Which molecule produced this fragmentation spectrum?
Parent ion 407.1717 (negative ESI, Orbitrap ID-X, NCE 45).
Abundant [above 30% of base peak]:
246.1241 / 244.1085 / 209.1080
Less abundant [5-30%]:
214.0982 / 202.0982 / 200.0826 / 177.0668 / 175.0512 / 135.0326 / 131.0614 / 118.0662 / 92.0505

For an [M-H]- ion, the uncharged species has mass 407.1717 + 1.0073 = 408.1790 Da.
Got 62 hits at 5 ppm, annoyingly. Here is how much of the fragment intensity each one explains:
C17H25ClN8O2 +0.2 ppm, 100%
C16H25N8O3P +0.6 ppm, 100%
C12H22F2N10O4 -0.9 ppm, 95%
C15H21FN10O3 +1.9 ppm, 100%
C22H24N4O4 -1.9 ppm, 100%
Candidate C22H24N4O4 preferred (-1.9 ppm, RDBE 13); candidates such as C17H25ClN8O2 achieve the same coverage only with more heteroatom kinds.
Product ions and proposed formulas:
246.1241 C13H16N3O2-, loss of C9H7NO2
244.1085 C13H14N3O2-, loss of C9H9NO2
200.0826 C11H10N3O-, loss of C11H13NO3
131.0614 C8H7N2-, loss of C14H16N2O4
92.0505 C6H6N-, loss of C16H17N3O4
It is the C22H24N4O4 compound drawn as Cc1cc(C(C)Nc2ccccc2C(=O)O)c2nc(N3CCOCC3)cc(=O)n2c1.
